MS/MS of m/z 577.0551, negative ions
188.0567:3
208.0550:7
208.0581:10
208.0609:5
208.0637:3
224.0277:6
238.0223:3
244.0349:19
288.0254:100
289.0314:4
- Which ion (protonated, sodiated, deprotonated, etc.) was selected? [2M-H]-
- What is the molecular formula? C12H10ClF2NO3
- Elemental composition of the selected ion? C24H19Cl2F4N2O6-
- Main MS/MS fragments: 244.0349 C11H9ClF2NO-, 208.0581 C11H8F2NO-
- Detected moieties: carboxylic acid; amide; benzene ring; aryl chloride
- What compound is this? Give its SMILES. CC1(C(=O)Nc2ccc(Cl)c(C(=O)O)c2)CC1(F)F
- Instrument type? Bruker timsTOF Pro 2
- Collision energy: 40 eV
- CCS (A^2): 222.8
